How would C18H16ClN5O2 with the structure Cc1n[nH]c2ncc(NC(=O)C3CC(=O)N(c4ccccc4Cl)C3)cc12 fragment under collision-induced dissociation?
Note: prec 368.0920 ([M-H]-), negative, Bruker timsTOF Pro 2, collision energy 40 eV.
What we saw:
# high
201.0772
# mid
173.0733,183.0478,229.0747,230.0746
CCS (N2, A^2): 202.1
